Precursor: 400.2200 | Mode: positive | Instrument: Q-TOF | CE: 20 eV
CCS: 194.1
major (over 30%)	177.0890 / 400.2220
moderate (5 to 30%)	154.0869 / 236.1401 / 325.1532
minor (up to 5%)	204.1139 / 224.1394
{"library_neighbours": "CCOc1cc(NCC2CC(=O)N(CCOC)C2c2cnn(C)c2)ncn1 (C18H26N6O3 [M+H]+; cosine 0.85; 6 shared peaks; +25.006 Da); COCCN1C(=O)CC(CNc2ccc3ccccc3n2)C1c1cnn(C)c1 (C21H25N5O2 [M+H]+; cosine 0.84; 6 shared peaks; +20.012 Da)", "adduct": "[M+H]+", "neutral_mass": "399.2131", "candidate_formulas": "C18H25N9O2 (-1.0 ppm), C16H34ClN3O6 (-2.2 ppm), C16H24F3N9 (+5.1 ppm), C13H31FN7O4P (-8.0 ppm), C21H29N5OS (+8.6 ppm); 60 CHNOPSFCl formulas within 10 ppm", "formula": "C18H25N9O2", "fragments": "325.1532 C15H17N8O+, 236.1401 C12H18N3O2+, 224.1394 C11H18N3O2+, 177.0890 C7H9N6+, 154.0869 C8H12NO2+", "smiles": "COCCN1C(=O)CC(CNc2nc(N)c3cnn(C)c3n2)C1c1cnn(C)c1"}
